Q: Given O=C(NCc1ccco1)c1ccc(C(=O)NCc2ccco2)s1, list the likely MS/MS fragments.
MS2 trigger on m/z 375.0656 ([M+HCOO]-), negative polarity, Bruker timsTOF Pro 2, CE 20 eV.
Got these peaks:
30-100% at m/z 206.028 [C10H8NO2S-]; 329.060 [C16H13N2O4S-].
5-30% at m/z 331.068.
0-5% at m/z 207.024.
